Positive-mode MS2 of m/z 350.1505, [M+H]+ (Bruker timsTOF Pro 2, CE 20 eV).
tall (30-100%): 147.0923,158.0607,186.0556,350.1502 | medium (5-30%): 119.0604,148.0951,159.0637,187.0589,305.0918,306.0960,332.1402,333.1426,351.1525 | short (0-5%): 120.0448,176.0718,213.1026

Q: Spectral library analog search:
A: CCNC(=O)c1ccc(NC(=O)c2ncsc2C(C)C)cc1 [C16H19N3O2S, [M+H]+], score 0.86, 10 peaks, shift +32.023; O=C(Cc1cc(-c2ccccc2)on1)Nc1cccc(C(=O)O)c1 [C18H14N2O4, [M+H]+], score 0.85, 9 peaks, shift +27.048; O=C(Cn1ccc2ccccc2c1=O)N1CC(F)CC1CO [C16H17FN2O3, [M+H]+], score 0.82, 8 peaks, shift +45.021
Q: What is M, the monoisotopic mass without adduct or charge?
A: 349.1426
Q: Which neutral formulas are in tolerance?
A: C13H25ClN5O2P (-0.6 ppm), C20H19N3O3 (+1.7 ppm), C17H26ClF2NS (-3.0 ppm), C18H16FN7 (-5.4 ppm); 66 CHNOPSFCl formulas within 10 ppm
Q: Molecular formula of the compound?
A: C20H19N3O3
Q: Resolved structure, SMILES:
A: CCNC(=O)c1cccc(NC(=O)c2ccc3cc(OC)ccc3n2)c1
Q: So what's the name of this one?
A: N-[3-(ethylcarbamoyl)phenyl]-6-methoxyquinoline-2-carboxamide
